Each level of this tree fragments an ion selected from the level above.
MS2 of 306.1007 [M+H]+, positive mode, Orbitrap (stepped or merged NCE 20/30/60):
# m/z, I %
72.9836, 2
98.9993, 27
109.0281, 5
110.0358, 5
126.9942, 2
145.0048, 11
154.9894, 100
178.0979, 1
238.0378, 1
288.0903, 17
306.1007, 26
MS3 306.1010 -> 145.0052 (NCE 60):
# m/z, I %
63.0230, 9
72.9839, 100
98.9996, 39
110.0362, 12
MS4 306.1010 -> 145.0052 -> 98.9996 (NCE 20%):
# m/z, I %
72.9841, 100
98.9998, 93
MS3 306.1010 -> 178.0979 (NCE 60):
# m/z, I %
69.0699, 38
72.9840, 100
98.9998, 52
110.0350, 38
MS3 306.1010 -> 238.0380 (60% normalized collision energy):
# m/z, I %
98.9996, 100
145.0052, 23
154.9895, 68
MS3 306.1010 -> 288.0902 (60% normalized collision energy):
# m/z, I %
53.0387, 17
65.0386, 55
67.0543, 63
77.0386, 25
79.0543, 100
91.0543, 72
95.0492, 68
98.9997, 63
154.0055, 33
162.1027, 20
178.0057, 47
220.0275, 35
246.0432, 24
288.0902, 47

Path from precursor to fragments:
C15H17ClN3O2+ -(C6H5ClO)-> C9H12N3O+
C15H17ClN3O2+ -(C5H8)-> C10H9ClN3O2+
C15H17ClN3O2+ -(H2O)-> C15H15ClN3O+
1. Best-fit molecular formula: C15H16ClN3O2
2. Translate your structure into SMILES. O=C(Nc1cc(C2CCCC2)[nH]n1)c1cc(O)ccc1Cl
